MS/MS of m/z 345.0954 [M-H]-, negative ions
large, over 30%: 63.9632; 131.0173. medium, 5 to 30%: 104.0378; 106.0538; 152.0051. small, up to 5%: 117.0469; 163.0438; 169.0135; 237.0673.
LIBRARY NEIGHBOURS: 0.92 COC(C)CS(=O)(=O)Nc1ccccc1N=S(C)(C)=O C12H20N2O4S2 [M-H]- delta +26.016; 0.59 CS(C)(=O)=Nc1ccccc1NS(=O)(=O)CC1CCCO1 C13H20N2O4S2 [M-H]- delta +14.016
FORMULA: C14H22N2O4S2
PRECURSOR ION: C14H21N2O4S2-
FRAGMENTS: 131.0173 C5H7O2S-, 63.9632 O2S-
RDBE: 5
SMILES: O(C)C(CS(=O)(=O)Nc1ccccc1N=S(C)(C)=O)C1CC1
NAME: 2-cyclopropyl-N-(2-{[dimethyl(oxo)-lambda6-sulfanylidene]amino}phenyl)-2-methoxyethane-1-sulfonamide
INSTRUMENT: Bruker timsTOF Pro 2
COLLISION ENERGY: 60 eV
CCS: 175.2
